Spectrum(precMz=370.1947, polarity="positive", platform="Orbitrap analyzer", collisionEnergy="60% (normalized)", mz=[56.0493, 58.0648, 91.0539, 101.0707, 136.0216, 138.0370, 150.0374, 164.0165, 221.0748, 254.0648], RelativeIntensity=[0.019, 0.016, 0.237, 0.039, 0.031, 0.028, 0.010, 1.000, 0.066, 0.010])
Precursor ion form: [M+H]+. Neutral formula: C21H27N3OS. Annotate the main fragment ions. 221.0748 C11H13N2OS+, 164.0165 C8H6NOS+, 91.0539 C7H7+. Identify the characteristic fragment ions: 91.0539 = benzyl/tropylium. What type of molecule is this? Thienopyrroles. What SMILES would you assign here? c12ccsc1cc(C(=O)NCCCN(Cc1ccccc1)C(C)C)n2C.
